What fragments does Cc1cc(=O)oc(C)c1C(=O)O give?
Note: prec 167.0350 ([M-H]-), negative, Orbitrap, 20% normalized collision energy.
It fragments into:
123.045:100 79.055:41 81.034:32 41.003:8 167.034:2
